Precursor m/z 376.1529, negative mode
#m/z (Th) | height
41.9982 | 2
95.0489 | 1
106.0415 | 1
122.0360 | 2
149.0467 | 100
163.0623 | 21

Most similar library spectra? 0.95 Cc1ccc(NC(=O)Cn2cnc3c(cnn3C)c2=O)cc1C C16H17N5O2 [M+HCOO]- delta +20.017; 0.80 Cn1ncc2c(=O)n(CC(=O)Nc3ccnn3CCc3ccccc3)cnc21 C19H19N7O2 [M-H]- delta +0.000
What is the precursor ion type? [M-H]-
What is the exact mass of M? 377.1600
Composition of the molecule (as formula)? C19H19N7O2
What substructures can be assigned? amide; benzene ring; pyrazole; pyrimidine
What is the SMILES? Cc1cc(NC(=O)Cn2cnc3c(cnn3C)c2=O)n(Cc2ccccc2)n1
MS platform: Orbitrap ID-X
Which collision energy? NCE 45%
